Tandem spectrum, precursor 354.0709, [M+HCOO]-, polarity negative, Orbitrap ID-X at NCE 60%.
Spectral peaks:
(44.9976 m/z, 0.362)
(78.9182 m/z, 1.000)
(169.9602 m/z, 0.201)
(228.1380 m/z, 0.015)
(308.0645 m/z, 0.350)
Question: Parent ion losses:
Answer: CH2O2 (formic acid from the adduct) to 308.0645
Question: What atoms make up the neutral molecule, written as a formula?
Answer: C15H20BrNO
Question: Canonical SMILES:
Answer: O=C(CCC1CCCCC1)Nc1cccc(Br)c1
Question: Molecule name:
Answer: N-(3-bromophenyl)-3-cyclohexylpropanamide
